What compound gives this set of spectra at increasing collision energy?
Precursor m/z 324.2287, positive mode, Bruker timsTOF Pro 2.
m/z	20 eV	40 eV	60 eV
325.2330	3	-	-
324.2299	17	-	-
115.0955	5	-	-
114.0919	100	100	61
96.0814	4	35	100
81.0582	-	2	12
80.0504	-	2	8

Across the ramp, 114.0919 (C6H12NO+) is the base peak at the low end and 96.0814 (C6H10N+) at the high end.
Question: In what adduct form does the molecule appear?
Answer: [M+H]+
Question: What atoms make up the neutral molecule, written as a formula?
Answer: C17H29N3O3
Question: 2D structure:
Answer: CN1CC(O)CC1(C)C(=O)N1CCCC(C(=O)NCC2CC2)C1
